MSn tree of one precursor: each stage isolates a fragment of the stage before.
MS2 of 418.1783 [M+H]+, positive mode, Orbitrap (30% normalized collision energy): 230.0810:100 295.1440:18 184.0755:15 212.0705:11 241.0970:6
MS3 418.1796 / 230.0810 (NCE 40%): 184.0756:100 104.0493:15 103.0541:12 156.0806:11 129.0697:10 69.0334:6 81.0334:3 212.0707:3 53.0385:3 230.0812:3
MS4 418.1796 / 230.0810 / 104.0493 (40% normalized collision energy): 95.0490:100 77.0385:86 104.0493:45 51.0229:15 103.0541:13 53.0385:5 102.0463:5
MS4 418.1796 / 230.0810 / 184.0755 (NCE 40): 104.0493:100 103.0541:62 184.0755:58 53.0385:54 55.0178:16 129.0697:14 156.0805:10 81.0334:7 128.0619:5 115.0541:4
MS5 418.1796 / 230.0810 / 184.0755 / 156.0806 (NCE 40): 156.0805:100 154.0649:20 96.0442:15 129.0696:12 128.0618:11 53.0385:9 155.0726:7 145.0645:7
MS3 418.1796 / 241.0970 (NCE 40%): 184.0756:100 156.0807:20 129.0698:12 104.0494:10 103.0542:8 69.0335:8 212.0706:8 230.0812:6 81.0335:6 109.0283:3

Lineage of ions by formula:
C21H28N3O4S+, minus C7H15NO2S gives C14H13N2O2+
Deduce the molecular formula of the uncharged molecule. C21H27N3O4S. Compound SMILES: CCS(=O)(=O)N(C)C1CCN(C(=O)c2nc(-c3ccccc3)oc2C2CC2)CC1.
